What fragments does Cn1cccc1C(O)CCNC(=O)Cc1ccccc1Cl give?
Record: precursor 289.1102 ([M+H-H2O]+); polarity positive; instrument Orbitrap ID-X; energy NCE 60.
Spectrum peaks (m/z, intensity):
minor [0-5%]:
80.0491, 91.0539, 93.0695, 95.0488, 103.0538, 105.0569, 125.0149
moderate [5-30%]:
56.0492, 79.0538
major [30-100%]:
42.0337, 120.0804
